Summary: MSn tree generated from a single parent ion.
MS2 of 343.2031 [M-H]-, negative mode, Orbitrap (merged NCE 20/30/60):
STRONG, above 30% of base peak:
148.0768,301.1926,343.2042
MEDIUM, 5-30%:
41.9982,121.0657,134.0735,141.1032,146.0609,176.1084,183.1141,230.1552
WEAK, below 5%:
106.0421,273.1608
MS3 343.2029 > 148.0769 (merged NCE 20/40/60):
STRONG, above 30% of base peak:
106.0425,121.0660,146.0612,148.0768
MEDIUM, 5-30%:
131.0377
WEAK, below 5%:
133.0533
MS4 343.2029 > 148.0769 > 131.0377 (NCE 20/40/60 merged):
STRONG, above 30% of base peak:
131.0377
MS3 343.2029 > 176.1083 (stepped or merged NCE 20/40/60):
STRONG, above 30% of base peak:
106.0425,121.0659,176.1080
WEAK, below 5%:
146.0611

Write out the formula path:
C20H27N2O3- -(C11H17NO2)-> C9H10NO- -(CH5)-> C8H5NO-
C20H27N2O3- -(C9H13NO2)-> C11H14NO-
Formula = C20H28N2O3
Smiles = CCc1cccc2c1OCCC2NC(=O)C1(NC(C)=O)CCCCC1
